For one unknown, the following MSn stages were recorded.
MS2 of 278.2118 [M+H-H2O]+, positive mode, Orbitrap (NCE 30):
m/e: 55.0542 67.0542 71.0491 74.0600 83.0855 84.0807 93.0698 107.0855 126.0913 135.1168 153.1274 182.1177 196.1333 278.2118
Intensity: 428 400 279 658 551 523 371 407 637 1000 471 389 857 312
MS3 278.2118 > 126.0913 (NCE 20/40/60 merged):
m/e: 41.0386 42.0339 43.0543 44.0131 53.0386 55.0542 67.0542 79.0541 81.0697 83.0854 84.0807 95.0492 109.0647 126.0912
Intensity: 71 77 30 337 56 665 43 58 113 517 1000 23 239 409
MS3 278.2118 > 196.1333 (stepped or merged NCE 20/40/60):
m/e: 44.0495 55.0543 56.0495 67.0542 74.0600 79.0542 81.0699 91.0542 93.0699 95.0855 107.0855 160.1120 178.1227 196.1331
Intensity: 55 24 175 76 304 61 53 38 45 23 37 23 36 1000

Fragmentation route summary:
C17H28NO2+ -(C10H16O)-> C7H12NO+
C17H28NO2+ -(C6H10)-> C11H18NO2+
Formula: C17H29NO3
Smiles: CC(O)(CC(=O)NC1CCOC2(CCCCC2)C1)C1CC1
